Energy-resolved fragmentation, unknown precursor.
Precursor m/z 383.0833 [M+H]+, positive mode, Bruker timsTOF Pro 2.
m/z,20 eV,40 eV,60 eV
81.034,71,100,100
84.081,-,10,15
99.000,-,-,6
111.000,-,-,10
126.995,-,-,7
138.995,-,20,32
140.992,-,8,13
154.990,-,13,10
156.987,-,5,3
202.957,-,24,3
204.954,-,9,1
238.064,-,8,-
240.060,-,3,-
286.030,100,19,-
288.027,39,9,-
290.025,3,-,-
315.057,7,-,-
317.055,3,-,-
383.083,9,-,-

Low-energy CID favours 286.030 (C12H13ClNO3S+), whereas high-energy CID favours 81.034 (C5H5O+).
{"fragments": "286.030 C12H13ClNO3S+; 202.957 C7H4ClO3S+; 138.995 C7H4ClO+; 111.000 C6H4Cl+; 84.081 C5H10N+; 81.034 C5H5O+", "formula": "C17H19ClN2O4S", "smiles": "O=C(NCc1ccco1)c1cc(S(=O)(=O)N2CCCCC2)ccc1Cl", "name": "2-chloro-N-[(furan-2-yl)methyl]-5-(piperidine-1-sulfonyl)benzamide"}
